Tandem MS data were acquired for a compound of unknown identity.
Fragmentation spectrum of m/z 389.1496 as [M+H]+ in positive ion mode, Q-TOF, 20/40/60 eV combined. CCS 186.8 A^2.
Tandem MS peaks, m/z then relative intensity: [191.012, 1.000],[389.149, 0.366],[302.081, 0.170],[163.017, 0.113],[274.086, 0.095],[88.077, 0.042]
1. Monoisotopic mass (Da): 388.1410
2. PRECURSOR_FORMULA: C18H21F4N2O3+
3. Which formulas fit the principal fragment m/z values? 302.081 C14H12F4NO2+; 163.017 C7H3F4+; 88.077 C4H10NO+
4. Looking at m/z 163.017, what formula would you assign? C7H3F4+
5. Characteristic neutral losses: C4H9NO (morpholine) to 302.081
6. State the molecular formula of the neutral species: C18H20F4N2O3
7. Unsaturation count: 8
8. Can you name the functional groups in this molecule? amide, benzene ring, piperidine, morpholine, trifluoromethyl, aryl fluoride
9. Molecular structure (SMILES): O=C(c1cc(C(F)(F)F)ccc1F)N1CCCC(C(=O)N2CCOCC2)C1
